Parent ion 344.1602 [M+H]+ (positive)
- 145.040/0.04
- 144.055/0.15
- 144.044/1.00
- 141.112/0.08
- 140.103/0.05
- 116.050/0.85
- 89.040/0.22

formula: C18H21N3O4
groups: carboxylic acid, amide, nitrile, benzene ring, piperidine
smiles: CN(CC(=O)N1CCCC(C(=O)O)C1)C(=O)c1cccc(CC#N)c1
instrument: Bruker timsTOF Pro 2
collision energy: 60 eV
ccs: 174.0
